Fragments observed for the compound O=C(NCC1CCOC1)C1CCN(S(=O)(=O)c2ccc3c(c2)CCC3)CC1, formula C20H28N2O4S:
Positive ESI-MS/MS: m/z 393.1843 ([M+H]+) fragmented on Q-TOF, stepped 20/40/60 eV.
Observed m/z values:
strong (>30%): 117.0708 181.0328 393.1862
medium (5-30%): 115.0551 145.0770 210.0591 264.1065 292.1014
